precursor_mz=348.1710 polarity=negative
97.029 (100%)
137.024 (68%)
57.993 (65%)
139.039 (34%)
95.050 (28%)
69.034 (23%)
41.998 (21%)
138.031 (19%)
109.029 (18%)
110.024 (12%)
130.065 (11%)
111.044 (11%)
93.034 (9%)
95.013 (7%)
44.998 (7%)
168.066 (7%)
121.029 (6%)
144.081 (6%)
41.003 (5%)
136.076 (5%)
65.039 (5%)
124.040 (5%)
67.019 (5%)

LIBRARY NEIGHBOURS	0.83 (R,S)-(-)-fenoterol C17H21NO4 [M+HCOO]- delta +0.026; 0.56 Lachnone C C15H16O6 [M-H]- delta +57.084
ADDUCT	[M-H]-
NEUTRAL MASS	349.1790
FORMULA	C21H23N3O2
FRAGMENTS	144.081 C10H10N-; 136.076 C8H10NO-; 130.065 C9H8N-; 57.993 CNO2-; 44.998 CHO2-; 41.998 CNO-
RDBE	12
CLASS	Tryptamines and derivatives
NAME	Panobinostat
SMILES	C(CNCc1ccc(C=CC(=O)NO)cc1)c1c(C)[nH]c2ccccc12
INSTRUMENT	Orbitrap ID-X
COLLISION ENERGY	60% (normalized)
